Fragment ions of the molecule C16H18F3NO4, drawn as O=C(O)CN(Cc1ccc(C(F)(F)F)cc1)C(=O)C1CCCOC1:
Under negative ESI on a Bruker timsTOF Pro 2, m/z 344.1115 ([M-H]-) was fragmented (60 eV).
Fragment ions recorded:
Ion m/z: 145.0262 159.0435 194.0416 199.0257 151.0250 199.0219 150.0161 152.0313 127.0544 183.0384 171.0288 206.0403 97.0663 171.0621 173.0746
Relative intensity: 1000 497 419 228 205 193 171 142 135 88 81 79 75 62 55
